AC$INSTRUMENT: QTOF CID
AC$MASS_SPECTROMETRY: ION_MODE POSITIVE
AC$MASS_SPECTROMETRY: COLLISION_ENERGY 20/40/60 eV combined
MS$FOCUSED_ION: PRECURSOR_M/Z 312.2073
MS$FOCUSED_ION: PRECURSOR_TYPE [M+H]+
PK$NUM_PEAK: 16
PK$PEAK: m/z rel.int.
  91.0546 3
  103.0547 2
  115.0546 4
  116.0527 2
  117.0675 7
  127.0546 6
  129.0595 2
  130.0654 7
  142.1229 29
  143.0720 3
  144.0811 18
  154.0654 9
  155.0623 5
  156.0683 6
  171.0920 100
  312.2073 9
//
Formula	C19H25N3O
Smiles	Cc1cccc(-c2[nH]ncc2CN2CCC3(CCCOC3)C2)c1
